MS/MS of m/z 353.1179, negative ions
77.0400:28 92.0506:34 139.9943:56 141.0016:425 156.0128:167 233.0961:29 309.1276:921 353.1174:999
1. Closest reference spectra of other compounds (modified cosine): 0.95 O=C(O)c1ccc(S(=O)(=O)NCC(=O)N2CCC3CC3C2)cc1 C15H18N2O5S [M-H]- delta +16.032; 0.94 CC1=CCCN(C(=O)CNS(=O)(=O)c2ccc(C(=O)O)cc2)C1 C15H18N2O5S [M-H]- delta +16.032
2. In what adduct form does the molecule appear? [M-H]-
3. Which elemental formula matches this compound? C16H22N2O5S
4. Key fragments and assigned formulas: 309.1276 C15H21N2O3S-; 156.0128 C6H6NO2S-; 141.0016 C6H5O2S-
5. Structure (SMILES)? CC1CCCCN(C(=O)CNS(=O)(=O)c2ccc(C(=O)O)cc2)C1
6. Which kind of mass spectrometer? Bruker timsTOF Pro 2
7. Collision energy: 20/40/60 eV combined
8. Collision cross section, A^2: 176.5
